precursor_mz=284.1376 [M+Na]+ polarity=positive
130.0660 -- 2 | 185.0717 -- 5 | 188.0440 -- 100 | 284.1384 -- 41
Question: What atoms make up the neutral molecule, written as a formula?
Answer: C14H19N3O2
Question: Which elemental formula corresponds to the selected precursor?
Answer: C14H19N3NaO2+
Question: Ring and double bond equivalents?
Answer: 7
Question: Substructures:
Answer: amide; methoxy
Question: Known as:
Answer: 2-(2-cyclopropyl-3,3-dimethylazetidine-1-carbonyl)-6-methoxypyrazine
Question: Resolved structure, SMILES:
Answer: COc1cncc(C(=O)N2CC(C)(C)C2C2CC2)n1
Question: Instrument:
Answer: Bruker timsTOF Pro 2
Question: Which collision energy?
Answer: stepped 20/40/60 eV
Question: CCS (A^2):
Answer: 242.3
